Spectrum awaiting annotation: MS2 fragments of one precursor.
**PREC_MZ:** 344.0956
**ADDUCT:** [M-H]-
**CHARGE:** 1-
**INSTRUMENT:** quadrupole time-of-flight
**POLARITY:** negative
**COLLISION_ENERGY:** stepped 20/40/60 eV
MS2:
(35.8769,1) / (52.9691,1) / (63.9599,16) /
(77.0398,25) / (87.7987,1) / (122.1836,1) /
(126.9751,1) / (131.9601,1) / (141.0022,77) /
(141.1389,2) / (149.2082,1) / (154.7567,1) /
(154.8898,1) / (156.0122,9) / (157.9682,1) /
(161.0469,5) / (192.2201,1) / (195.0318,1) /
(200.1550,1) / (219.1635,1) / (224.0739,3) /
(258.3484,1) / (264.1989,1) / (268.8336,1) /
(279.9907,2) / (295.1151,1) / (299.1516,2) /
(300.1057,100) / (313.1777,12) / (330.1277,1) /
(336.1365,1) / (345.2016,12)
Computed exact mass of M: 345.1035
Formula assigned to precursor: C18H18NO4S-
Assign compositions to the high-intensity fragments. 300.1057 C17H18NO2S-; 141.0022 C6H5O2S-; 77.0398 C6H5-
Which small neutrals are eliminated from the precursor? CO2 (carbon dioxide) to 300.1057
Suggest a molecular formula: C18H19NO4S
Substructure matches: carboxylic acid; sulfonamide; benzene ring; piperidine
Please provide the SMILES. O=S(=O)(c1ccccc1)N1CCC(C(=O)O)(c2ccccc2)CC1
What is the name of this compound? 1-(benzenesulfonyl)-4-phenylpiperidine-4-carboxylic acid
